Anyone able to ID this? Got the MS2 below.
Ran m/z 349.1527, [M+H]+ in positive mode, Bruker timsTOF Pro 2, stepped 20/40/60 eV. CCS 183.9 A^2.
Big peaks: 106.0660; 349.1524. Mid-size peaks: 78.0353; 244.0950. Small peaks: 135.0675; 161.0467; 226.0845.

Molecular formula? C17H16N8O. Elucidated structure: Cc1ccnc2nc(C(=O)Nc3ccn(CCc4ccccn4)n3)nn12.
